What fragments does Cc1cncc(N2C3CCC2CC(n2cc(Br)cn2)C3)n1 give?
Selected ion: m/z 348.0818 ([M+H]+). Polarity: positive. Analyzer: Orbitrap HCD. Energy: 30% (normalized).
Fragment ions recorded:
# m/z	интенсивность	отнесение
202.134	100	C12H16N3+
110.071	10	C5H8N3+
348.082	8	C15H19BrN5+
93.070	6	C7H9+
